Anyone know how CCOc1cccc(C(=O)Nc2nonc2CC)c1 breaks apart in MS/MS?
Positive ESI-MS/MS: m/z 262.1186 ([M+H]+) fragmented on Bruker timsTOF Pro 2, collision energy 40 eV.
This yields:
77.0397 -> 0.33 C6H5+
91.0552 -> 0.25 C7H7+
92.0266 -> 0.05 C4H2N3+
93.0344 -> 0.23 C6H5O+
93.0702 -> 0.05 C7H9+
103.0545 -> 0.04 C8H7+
121.0293 -> 0.30 C7H5O2+
121.0653 -> 0.89 C8H9O+
139.0756 -> 0.02
148.0771 -> 0.03 C9H10NO+
149.0610 -> 1.00 C9H9O2+
189.0670 -> 0.04
CCS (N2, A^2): 160.2
